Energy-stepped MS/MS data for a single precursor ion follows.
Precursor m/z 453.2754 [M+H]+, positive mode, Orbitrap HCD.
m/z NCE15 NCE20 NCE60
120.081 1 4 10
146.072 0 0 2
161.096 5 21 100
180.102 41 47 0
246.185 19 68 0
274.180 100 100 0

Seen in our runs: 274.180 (C17H24NO2+) tops the low-energy scan, 161.096 (C11H13O+) tops the high-energy scan.
Composition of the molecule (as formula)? C27H36N2O4. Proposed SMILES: COC(=O)C(Cc1ccccc1)NC(=O)C(CC(C)C)NC(=O)c1ccc(C(C)(C)C)cc1.
